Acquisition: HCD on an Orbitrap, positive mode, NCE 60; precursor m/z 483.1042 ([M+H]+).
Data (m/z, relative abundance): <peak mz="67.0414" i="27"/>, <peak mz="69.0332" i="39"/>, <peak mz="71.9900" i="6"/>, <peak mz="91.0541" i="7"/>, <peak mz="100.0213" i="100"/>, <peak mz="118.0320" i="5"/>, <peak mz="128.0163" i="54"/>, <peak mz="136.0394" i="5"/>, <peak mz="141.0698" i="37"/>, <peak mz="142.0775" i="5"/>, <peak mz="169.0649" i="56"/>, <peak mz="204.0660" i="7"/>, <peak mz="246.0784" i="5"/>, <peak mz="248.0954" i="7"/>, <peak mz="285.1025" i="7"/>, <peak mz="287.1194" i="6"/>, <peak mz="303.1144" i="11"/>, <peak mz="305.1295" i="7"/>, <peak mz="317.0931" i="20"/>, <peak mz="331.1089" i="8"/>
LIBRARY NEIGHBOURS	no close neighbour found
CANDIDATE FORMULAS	C24H22N2O5S2 (-0.2 ppm), C19H15ClN10O4 (+0.6 ppm), C18H22Cl2F6N2O2 (+1.4 ppm), C21H23O11P (-1.8 ppm); 233 CHNOPSFCl formulas within 5 ppm
FORMULA	C24H22N2O5S2
FRAGMENTS	169.0649 C12H9O+; 128.0163 C5H6NOS+; 100.0213 C4H6NS+
RDBE	15
SMILES	CC(=Cc1ccccc1)C=C1SC(=S)N(CCCC(=O)Nc2ccc(C(=O)O)c(O)c2)C1=O
